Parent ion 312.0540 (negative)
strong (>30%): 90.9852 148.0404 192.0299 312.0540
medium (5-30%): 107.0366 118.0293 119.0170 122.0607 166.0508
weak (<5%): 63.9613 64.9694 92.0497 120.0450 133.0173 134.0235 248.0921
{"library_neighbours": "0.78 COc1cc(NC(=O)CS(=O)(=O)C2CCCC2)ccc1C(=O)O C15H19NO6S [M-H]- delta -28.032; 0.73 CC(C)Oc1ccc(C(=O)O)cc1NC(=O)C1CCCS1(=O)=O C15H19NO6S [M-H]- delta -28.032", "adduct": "[M-H]-", "candidate_formulas": "C7H14ClFN7O2P (-2.0 ppm), C13H15NO6S (-2.3 ppm), C7H14F3NO9 (-2.5 ppm), C14H17ClNO3P (-7.0 ppm), C8H12F5NO6 (+8.9 ppm); 62 CHNOPSFCl formulas within 10 ppm", "formula": "C13H15NO6S", "precursor_ion": "C13H14NO6S-", "rdbe": "7", "smiles": "COc1cc(NC(=O)C2CCCS2(=O)=O)ccc1C(=O)O", "name": "4-(1,1-dioxo-1lambda6-thiolane-2-amido)-2-methoxybenzoic acid", "instrument": "Bruker timsTOF Pro 2", "collision_energy": "stepped 20/40/60 eV", "ccs": "182.9"}
